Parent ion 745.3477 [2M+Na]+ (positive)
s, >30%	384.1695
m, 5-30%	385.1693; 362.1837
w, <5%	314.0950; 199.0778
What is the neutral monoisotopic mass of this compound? 361.1790
Best-fit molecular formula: C22H23N3O2
What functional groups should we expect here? amide, methoxy, benzene ring, pyrazole
Top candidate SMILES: COc1ccc(-n2ccc(C(=O)NCC3(C)Cc4ccccc4C3)n2)cc1
MS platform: Bruker timsTOF Pro 2
Energy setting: 60 eV
CCS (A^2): 270.6
